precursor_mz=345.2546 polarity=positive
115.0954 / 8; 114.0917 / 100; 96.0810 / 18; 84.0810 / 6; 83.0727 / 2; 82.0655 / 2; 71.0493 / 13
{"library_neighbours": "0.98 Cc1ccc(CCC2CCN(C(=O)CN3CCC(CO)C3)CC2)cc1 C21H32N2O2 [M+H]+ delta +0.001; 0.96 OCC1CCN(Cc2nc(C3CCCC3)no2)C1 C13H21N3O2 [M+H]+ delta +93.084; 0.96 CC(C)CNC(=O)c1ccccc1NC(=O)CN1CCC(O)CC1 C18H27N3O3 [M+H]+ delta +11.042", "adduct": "[M+H]+", "candidate_formulas": "C21H32N2O2 (+2.7 ppm), C11H30F2N8O2 (+3.9 ppm), C16H32F4N2O (+6.5 ppm), C14H29FN8O (+7.2 ppm), C16H30F2N6 (-7.8 ppm); 14 CHNOPSFCl formulas within 10 ppm", "formula": "C21H32N2O2", "name": "1-[2-(4-tert-butylphenyl)pyrrolidin-1-yl]-2-[3-(hydroxymethyl)pyrrolidin-1-yl]ethan-1-one", "smiles": "CC(C)(C)c1ccc(C2CCCN2C(=O)CN2CCC(CO)C2)cc1", "instrument": "Bruker timsTOF Pro 2", "collision_energy": "60 eV", "ccs": "192.1"}
